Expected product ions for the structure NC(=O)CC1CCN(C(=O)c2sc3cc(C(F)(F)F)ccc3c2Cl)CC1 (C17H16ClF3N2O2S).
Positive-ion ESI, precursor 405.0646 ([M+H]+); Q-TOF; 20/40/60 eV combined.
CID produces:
Short, <5%: m/z 199.991
Medium, 5-30%: m/z 405.065 388.038 190.987
Tall, >30%: m/z 262.955 234.960
CCS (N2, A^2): 189.5
